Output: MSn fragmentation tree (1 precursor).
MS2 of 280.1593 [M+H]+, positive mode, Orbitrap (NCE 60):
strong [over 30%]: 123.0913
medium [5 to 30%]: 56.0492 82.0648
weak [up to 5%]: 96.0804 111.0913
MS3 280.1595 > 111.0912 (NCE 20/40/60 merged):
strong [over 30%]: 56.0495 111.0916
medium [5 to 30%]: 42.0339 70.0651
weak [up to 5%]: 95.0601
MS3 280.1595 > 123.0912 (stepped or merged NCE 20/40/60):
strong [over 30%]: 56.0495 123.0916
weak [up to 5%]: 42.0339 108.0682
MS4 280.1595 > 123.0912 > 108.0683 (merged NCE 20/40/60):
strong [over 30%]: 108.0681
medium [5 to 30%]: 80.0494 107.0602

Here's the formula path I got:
C13H22N5S+ -(C7H11N3S)-> C6H11N2+
C13H22N5S+ -(C6H11N3S)-> C7H11N2+ -(CH3)-> C6H8N2+
{"formula": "C13H21N5S", "smiles": "CC(C)(C)c1nsc(NCc2c(C)nn(C)c2C)n1"}
